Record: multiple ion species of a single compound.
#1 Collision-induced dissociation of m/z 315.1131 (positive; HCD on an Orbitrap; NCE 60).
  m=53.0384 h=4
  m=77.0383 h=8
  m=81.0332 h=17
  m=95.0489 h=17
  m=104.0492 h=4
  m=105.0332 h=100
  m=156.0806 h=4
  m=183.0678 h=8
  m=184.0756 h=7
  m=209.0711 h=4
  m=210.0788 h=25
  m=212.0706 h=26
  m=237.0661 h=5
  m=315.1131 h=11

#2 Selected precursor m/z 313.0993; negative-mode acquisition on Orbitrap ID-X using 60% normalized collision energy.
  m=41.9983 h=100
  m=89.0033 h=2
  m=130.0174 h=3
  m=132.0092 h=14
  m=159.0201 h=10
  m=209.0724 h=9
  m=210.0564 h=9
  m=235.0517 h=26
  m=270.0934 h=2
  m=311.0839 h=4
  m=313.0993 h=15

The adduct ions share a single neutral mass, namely 314.1058 from 315.1131 as [M+H]+, 314.1066 from 313.0993 as [M-H]-.
Formula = C20H14N2O2
Fragments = from the [M+H]+ precursor, 237.0661 C14H9N2O2+; 210.0788 C13H10N2O+; 105.0332 C7H5O+; 104.0492 C7H6N+; 77.0383 C6H5+
Name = N-(2-phenyl-1,3-benzoxazol-6-yl)benzamide
Smiles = O=C(Nc1ccc2nc(-c3ccccc3)oc2c1)c1ccccc1
